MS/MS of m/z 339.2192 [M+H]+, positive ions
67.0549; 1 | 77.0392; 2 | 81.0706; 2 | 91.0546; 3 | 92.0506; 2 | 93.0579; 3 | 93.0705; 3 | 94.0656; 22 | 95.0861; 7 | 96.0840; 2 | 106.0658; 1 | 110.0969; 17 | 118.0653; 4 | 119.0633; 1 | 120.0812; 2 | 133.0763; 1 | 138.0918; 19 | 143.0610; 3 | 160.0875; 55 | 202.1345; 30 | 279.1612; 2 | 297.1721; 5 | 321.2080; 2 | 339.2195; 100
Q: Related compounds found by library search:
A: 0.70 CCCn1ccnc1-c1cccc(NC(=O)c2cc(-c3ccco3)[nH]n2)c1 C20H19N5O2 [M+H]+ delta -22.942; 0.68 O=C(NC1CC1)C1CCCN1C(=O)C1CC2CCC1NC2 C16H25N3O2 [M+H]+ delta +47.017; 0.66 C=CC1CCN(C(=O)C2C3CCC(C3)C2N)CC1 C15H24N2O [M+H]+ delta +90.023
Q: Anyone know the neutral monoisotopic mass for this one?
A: 338.2107
Q: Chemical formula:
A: C20H26N4O
Q: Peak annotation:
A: 297.1721 C17H21N4O+; 202.1345 C12H16N3+; 160.0875 C9H10N3+; 138.0918 C8H12NO+; 118.0653 C8H8N+; 110.0969 C7H12N+; 95.0861 C7H11+; 94.0656 C6H8N+
Q: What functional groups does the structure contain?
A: amide, secondary amine, benzene ring, piperidine, pyrazole
Q: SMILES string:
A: CC(C)n1nc(-c2ccccc2)cc1NC(=O)C1CC2CCC1NC2
Q: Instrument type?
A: Bruker timsTOF Pro 2
Q: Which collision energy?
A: 20/40/60 eV combined
